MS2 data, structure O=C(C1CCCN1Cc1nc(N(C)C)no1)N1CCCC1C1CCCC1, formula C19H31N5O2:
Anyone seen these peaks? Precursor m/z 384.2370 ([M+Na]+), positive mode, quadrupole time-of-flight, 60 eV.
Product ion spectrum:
> 30 %: 84.0811 / 152.1450
5–30 %: 70.0643 / 82.0676 / 92.0494 / 100.0775 / 123.1162
≤ 5 %: 65.0406 / 81.0702 / 91.0555 / 93.0530 / 98.0597 / 110.0954 / 120.0449 / 121.1005 / 142.0598 / 148.0734 / 174.0667 / 217.1330 / 271.1781
Collision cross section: 195.8
